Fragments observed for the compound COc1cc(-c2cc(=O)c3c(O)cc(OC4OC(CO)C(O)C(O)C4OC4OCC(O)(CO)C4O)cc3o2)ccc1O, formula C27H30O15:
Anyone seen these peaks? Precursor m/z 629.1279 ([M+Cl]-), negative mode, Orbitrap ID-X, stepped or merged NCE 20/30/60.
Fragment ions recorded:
    m=284.0329 i=64 C15H8O6-
    m=299.0560 i=100 C16H11O6-
    m=593.1504 i=10 C27H29O15-
